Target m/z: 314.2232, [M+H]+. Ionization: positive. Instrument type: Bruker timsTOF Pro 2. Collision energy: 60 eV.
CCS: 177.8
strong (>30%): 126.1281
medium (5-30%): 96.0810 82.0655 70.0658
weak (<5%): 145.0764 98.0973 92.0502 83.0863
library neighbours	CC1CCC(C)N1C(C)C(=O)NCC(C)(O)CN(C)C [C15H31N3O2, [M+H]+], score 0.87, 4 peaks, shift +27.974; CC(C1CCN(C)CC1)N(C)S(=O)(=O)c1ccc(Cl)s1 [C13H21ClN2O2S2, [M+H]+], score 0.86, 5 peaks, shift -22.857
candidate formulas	C19H27N3O (+1.6 ppm), C9H25F2N9O (+2.9 ppm), C9H28FN9S (-4.2 ppm), C14H27F4N3 (+5.8 ppm), C12H24FN9 (+6.6 ppm); 11 CHNOPSFCl formulas within 10 ppm
formula	C19H27N3O
smiles	Cc1nc(-c2cccc(NC(C)C3CCN(C)CC3)c2)oc1C
